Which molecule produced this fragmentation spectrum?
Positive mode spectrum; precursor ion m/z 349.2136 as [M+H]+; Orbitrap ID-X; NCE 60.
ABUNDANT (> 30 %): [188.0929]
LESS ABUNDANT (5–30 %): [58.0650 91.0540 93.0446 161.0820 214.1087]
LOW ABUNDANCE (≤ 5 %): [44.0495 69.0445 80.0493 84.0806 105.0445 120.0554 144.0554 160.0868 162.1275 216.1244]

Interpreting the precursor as [M+H]+ gives M = 349.2136 - 1.0073, i.e. 348.2063 Da.
Mass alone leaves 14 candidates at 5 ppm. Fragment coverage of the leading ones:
C20H24N6 +0.2 ppm, 100%
C12H28N8O2S +2.1 ppm, 23%
C17H25FN6O -3.1 ppm, 100%
C19H28N2O4 +4.1 ppm, 25%
C17H30F2N2OS +4.7 ppm, 23%
Fragment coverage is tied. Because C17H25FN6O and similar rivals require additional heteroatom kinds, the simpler C20H24N6 is chosen (+0.2 ppm; RDBE 12).
Fragment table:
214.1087 C11H12N5+, loss of C9H13N
188.0929 C9H10N5+, loss of C11H15N
161.0820 C8H9N4+, loss of C12H16N2
91.0540 C7H7+, loss of C13H18N6; benzyl/tropylium
58.0650 C3H8N+, loss of C17H17N5
For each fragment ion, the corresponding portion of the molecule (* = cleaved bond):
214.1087 *CCN(CC*)c1cc(-n2cccn2)ncn1
161.0820 *c1cc(N2CCN(*)CC2)ncn1
91.0540 *Cc1ccccc1
The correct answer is 4-[4-(3-phenylpropyl)piperazin-1-yl]-6-(1H-pyrazol-1-yl)pyrimidine, C20H24N6, SMILES c1ccc(CCCN2CCN(c3cc(-n4cccn4)ncn3)CC2)cc1.
